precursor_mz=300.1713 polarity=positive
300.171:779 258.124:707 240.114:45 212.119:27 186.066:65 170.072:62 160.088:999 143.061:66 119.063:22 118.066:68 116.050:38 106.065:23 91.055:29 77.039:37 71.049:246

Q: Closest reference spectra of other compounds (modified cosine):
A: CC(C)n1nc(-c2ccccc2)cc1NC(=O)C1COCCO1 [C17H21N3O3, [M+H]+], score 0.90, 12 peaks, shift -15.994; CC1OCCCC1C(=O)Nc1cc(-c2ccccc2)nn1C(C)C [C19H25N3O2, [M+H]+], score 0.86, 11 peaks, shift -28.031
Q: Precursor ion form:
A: [M+H]+
Q: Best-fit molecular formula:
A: C17H21N3O2
Q: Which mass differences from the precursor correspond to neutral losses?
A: C3H6 (propene) to 258.124
Q: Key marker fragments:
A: 77.039 = phenyl
Q: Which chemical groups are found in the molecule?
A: amide; benzene ring; pyrazole
Q: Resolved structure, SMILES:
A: CC(C)n1nc(-c2ccccc2)cc1NC(=O)C1CCCO1
Q: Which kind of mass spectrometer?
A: Bruker timsTOF Pro 2
Q: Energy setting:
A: stepped 20/40/60 eV
Q: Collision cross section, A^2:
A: 176.4
